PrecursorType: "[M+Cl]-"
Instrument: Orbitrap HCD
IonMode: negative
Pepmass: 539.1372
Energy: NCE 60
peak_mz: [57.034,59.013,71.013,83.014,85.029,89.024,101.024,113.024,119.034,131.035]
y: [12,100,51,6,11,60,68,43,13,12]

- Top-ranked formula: C18H32O16
- Structure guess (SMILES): OCC1OC(OC2C(O)C(CO)OC2(CO)OC2OC(CO)C(O)C(O)C2O)C(O)C(O)C1O
- Any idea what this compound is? Melezitose
